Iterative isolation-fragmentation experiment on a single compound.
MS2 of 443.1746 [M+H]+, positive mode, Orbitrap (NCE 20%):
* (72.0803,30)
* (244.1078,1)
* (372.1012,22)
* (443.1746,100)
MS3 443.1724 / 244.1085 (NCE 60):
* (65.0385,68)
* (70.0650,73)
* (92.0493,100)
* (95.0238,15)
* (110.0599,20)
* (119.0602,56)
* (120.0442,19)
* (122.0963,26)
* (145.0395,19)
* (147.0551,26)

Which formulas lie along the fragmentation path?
C22H27N4O4S+, minus C9H13NO2S gives C13H14N3O2+
Question: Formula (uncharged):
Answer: C22H26N4O4S
Question: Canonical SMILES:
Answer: Cc1oc(-c2[nH]ncc2C(=O)N2CCCC2)cc1S(=O)(=O)NCCCc1ccccc1
Question: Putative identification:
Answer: 2-METHYL-N-(3-PHENYLPROPYL)-5-[4-(PYRROLIDINE-1-CARBONYL)-1H-PYRAZOL-5-YL]FURAN-3-SULFONAMIDE
